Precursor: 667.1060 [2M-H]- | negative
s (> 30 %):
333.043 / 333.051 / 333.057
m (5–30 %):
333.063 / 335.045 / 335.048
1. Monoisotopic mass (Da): 334.0554
2. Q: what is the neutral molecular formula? C13H16ClFN2O3S
3. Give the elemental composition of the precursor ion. C26H31Cl2F2N4O6S2-
4. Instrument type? Bruker timsTOF Pro 2
5. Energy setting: 20 eV
6. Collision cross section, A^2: 243.1
